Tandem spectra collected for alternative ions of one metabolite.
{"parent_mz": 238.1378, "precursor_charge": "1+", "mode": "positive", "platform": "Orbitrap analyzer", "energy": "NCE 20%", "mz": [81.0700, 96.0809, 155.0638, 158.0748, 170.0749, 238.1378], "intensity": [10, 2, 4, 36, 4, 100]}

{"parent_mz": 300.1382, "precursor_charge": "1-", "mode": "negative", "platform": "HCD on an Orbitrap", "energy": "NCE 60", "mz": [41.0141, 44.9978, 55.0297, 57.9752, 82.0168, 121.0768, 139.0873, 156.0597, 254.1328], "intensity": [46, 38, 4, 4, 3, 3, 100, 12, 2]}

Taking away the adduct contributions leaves 255.1411 from 238.1378 as [M+H-H2O]+; 255.1400 from 300.1382 as [M+HCOO]-.
{"formula": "C12H21N3OS", "fragments": "from the [M+H-H2O]+ precursor, 170.0749 C7H12N3S+; 158.0748 C6H12N3S+; 155.0638 C7H11N2S+; 81.0700 C6H9+", "smiles": "CC(C)(C)c1nsc(NCC2(O)CCCC2)n1"}
